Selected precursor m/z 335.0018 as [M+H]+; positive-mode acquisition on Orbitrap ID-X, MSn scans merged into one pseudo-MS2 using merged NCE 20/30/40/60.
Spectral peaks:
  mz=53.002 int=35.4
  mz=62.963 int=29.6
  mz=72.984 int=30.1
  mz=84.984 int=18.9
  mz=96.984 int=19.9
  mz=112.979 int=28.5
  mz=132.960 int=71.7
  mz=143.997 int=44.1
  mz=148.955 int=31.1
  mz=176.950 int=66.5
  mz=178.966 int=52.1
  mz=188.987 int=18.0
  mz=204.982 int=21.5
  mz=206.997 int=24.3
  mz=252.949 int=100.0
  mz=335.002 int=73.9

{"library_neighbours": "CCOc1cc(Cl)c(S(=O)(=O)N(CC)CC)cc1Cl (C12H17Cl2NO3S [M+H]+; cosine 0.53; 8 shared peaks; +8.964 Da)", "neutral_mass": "333.9946", "candidate_formulas": "C12H12Cl2N2O3S (-0.1 ppm), C8H10ClF3N4OS2 (+2.6 ppm), C15H5ClF2N2O3 (-3.5 ppm); 55 CHNOPSFCl formulas within 5 ppm", "formula": "C12H12Cl2N2O3S", "rdbe": "7", "smiles": "CCOc1cc(Cl)c(S(=O)(=O)n2ccnc2C)cc1Cl"}
